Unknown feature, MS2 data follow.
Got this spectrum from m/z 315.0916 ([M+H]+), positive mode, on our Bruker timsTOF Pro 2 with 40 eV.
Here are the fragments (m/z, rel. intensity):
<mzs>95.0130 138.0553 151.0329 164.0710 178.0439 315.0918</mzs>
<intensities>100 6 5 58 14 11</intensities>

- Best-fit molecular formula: C15H14N4O2S
- Enter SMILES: O=C(c1ccco1)N1CCN(c2nc3cccnc3s2)CC1
